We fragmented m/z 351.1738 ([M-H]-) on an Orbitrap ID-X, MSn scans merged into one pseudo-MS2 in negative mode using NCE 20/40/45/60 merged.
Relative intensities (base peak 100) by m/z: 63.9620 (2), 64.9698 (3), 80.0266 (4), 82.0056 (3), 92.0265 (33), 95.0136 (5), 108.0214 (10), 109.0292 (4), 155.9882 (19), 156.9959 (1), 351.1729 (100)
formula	C18H28N2O3S
smiles	CC1CCN(CCC2CCCN2S(=O)(=O)c2cccc(O)c2)CC1
